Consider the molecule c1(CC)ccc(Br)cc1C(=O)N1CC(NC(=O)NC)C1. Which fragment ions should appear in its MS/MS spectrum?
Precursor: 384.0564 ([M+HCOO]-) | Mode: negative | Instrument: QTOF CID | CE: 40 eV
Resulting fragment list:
mz,intensity,formula
78.9176,100,Br-
97.0388,14,C4H5N2O-
237.9875,2,C10H9BrNO-
281.0286,54,C12H14BrN2O-
338.0497,9,C14H17BrN3O2-
Ion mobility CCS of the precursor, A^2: 195.8
